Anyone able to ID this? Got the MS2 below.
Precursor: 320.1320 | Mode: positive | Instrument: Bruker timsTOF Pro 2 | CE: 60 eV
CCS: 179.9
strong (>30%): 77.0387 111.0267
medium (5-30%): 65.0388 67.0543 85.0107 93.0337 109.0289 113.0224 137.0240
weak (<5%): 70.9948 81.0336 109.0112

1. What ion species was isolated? [M+H]+
2. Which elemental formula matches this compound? C17H21NO3S
3. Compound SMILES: CCOc1ccc(C(=O)NC(C)c2cccs2)cc1OCC
